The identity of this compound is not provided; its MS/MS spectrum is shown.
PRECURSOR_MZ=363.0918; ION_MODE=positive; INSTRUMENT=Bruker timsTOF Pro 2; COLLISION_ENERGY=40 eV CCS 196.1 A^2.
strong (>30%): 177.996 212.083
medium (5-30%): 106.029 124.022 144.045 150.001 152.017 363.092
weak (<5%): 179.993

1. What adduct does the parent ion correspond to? [M+H]+
2. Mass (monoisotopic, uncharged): 362.0837
3. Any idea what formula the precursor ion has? C19H15N4O2S+
4. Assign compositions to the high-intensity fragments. 212.083 C12H10N3O+; 177.996 C8H4NO2S+; 152.017 C7H6NOS+
5. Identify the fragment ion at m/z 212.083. C12H10N3O+
6. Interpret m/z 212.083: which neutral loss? C7H5NOS
7. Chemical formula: C19H14N4O2S
8. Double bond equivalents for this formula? 15
9. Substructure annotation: amide; benzene ring; furan; thiazole; pyrimidine
10. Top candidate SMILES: c1(C(=O)Nc2cccc(-c3ccnc(C)n3)c2)csc(-c2ccco2)n1
11. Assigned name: 2-(furan-2-yl)-N-[3-(2-methylpyrimidin-4-yl)phenyl]-1,3-thiazole-4-carboxamide
